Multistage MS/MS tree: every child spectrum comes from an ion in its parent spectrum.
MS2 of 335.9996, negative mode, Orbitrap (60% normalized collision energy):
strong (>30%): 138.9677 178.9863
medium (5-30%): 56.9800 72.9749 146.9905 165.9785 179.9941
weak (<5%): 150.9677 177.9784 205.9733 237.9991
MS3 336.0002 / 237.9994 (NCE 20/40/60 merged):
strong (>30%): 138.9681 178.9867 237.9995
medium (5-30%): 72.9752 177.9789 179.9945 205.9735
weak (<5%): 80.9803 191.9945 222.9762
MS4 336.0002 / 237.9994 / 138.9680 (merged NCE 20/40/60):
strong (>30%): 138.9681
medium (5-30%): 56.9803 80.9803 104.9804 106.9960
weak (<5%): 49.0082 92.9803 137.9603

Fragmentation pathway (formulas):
C14H10NO5S2-, minus C4H2O3 gives C10H8NO2S2-
{"adduct": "[M-H]-", "formula": "C14H11NO5S2", "class": "Organoheterocyclic compounds > Bi- and oligothiophenes", "smiles": "c1csc(-c2cc(NC(=O)C=CC(=O)O)c(C(=O)OC)s2)c1"}
